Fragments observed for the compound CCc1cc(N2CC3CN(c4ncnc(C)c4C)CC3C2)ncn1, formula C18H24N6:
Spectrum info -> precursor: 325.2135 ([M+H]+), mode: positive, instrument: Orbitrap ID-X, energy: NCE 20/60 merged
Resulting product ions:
dominant (above 30% of base peak): [109.0758 [C6H9N2+] 325.2132 [C18H25N6+]]
intermediate (5-30%): [136.0868 [C7H10N3+] 150.1024 [C8H12N3+] 174.1025 [C10H12N3+]]
minor (below 5%): [44.0494 [C2H6N+] 124.0867 [C6H10N3+] 175.1103 [C10H13N3+] 176.1181 [C10H14N3+] 188.1181 [C11H14N3+] 190.1337 [C11H16N3+] 202.1337 [C12H16N3+] 217.1447 [C12H17N4+] 230.1648]
